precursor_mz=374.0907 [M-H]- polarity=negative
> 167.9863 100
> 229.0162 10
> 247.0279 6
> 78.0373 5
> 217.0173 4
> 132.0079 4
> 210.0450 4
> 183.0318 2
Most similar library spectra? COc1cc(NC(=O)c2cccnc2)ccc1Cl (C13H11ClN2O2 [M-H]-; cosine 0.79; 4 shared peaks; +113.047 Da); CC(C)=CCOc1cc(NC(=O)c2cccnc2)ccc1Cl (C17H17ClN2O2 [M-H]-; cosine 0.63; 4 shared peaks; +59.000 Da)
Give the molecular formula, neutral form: C18H18ClN3O4
Library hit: N2-{5-chloro-2-[(oxolan-2-yl)methoxy]phenyl}pyridine-2,6-dicarboxamide
Can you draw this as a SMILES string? NC(=O)c1cccc(C(=O)Nc2cc(Cl)ccc2OCC2CCCO2)n1
Instrument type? Bruker timsTOF Pro 2
Energy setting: 60 eV
Collision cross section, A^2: 206.9
